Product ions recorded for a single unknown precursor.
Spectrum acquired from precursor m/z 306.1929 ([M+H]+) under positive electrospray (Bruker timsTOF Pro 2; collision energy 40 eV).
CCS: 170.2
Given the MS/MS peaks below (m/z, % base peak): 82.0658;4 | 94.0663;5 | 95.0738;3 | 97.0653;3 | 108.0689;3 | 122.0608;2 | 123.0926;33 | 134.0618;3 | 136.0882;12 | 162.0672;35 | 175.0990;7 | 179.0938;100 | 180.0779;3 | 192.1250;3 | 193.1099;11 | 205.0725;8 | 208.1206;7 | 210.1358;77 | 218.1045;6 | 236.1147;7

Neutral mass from [M+H]+: 306.1929 - 1.0073 = 305.1856 Da.
Exam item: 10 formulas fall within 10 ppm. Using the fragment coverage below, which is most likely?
C15H23N5O2 +1.5 ppm, 100%
C15H31NOS2 +3.0 ppm, 68%
C10H24ClN9 +4.3 ppm, 67%
C13H22F3N5 +9.5 ppm, 91%
The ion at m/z 205.0725 discriminates the candidates: C15H23N5O2 gives C9H9N4O2+, while C13H22F3N5 offers no subformula.
Fragments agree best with C15H23N5O2, which has 7 rings plus double bonds and a +1.5 ppm error.
Main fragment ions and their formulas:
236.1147 C10H14N5O2+, loss of C5H10
210.1358 C9H16N5O+, loss of C6H8O
205.0725 C9H9N4O2+, loss of C6H15N
193.1099 C9H13N4O+, loss of C6H11NO
179.0938 C8H11N4O+, loss of C7H13NO
162.0672 C8H8N3O+, loss of C7H16N2O
136.0882 C7H10N3+, loss of C8H14N2O2
Substructures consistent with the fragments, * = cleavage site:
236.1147 *C(=O)N1CCC(c2n[nH]c(C(=O)NC)n2)CC1
210.1358 *N1CCC(c2n[nH]c(C(=O)NC)n2)CC1
205.0725 *C(=O)c1nc(C2CCN(C(*)=O)CC2)n[nH]1
This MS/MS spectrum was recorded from CNC(=O)c1nc(C2CCN(C(=O)CC3CC3C)CC2)n[nH]1, which has the formula C15H23N5O2.
